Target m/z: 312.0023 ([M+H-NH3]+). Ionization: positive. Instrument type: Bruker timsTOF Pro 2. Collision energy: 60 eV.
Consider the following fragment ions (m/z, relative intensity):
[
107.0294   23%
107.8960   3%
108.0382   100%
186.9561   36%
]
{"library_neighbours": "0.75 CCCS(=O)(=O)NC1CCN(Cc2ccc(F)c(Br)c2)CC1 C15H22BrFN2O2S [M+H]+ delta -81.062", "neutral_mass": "328.0223", "formula": "C13H14BrFN2O2", "groups": "amide, benzene ring, aryl fluoride, aryl bromide", "smiles": "Cc1c(Br)cc(F)cc1C(=O)NC1(C(N)=O)CCC1"}
